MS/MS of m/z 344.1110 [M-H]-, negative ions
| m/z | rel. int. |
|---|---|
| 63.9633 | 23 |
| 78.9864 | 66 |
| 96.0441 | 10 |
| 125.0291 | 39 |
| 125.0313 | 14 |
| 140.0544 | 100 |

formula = C14H23N3O3S2
name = 1-[1-(4-tert-butyl-1,3-thiazol-2-yl)ethyl]-3-(1,1-dioxo-1lambda6-thiolan-3-yl)urea
smiles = CC(NC(=O)NC1CCS(=O)(=O)C1)c1nc(C(C)(C)C)cs1
instrument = Bruker timsTOF Pro 2
collision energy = 60 eV
ccs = 190.3
